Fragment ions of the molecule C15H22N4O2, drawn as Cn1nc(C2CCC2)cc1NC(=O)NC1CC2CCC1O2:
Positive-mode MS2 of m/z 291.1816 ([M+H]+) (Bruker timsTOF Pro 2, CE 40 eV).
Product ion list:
# strong (above 30% of base peak)
124.0875, 150.0669, 152.1189, 178.0980
